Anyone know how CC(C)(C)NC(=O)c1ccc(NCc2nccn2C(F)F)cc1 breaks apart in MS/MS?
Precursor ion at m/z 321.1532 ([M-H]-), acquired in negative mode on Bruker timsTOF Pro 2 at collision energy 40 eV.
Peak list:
{[191.1187, 1000] = C11H15N2O-|[92.0510, 193] = C6H6N-}
